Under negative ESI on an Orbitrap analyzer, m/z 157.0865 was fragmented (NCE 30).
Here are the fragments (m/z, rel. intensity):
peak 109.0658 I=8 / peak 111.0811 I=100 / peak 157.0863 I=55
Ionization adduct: [M-H]-
If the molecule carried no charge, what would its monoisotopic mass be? 158.0943
Propose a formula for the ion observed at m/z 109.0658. C7H9O-
What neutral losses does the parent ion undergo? CH2O2 (formic acid (or H2O + CO)) to 111.0811
Neutral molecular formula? C8H14O3
Structure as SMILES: C1CC(O)(C(=O)O)CCC1C
